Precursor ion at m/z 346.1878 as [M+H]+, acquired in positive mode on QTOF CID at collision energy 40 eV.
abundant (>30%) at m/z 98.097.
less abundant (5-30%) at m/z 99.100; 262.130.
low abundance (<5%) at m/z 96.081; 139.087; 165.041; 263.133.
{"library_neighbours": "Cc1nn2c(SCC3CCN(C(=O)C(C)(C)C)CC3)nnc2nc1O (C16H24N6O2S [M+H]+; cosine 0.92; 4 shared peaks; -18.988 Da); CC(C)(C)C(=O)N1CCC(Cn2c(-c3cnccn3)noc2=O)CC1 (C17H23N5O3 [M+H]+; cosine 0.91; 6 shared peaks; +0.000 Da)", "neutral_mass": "345.1801", "formula": "C17H23N5O3", "fragments": "262.130 C12H16N5O2+, 98.097 C6H12N+, 96.081 C6H10N+", "smiles": "CC(C)(C)C(=O)N1CCC(Cn2c(-c3ncccn3)noc2=O)CC1"}
